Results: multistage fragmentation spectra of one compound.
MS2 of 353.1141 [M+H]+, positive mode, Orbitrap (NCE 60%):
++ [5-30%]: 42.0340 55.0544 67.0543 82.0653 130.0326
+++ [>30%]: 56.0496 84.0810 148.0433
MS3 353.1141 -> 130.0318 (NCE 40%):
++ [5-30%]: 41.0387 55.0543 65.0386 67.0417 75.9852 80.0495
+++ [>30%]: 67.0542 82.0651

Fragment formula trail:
C14H20F3N2O3S+ -(C9H12F3NO2)-> C5H8NOS+
Formula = C14H19F3N2O3S
Smiles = CC(C)S(=O)(=O)N1CCC(COc2cccc(C(F)(F)F)n2)C1
